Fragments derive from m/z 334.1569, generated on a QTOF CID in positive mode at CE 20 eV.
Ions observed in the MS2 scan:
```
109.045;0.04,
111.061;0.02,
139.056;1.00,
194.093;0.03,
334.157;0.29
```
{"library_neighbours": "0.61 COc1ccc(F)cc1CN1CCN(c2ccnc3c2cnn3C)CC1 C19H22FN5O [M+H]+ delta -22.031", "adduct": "[M+H]+", "candidate_formulas": "C17H20FN3O3 (+2.3 ppm), C11H25ClFN3O5 (+8.8 ppm), C14H21F6NO (-9.3 ppm); 49 CHNOPSFCl formulas within 10 ppm", "formula": "C17H20FN3O3", "fragments": "139.056 C8H8FO+; 109.045 C7H6F+", "smiles": "COc1ccc(F)cc1CN1CCN(C(=O)c2cc(C)no2)CC1"}
